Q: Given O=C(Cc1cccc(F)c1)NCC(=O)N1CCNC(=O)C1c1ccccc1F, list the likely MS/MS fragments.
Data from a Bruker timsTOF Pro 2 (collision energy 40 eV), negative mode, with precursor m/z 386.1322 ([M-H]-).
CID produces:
192.050 18
192.046 36
192.042 26
173.076 14
148.060 12
146.041 10 C9H5FN-
144.046 11 C9H6NO-
135.025 100
132.046 20 C8H6NO-
131.038 18 C8H5NO-
109.046 24 C7H6F-
95.032 11
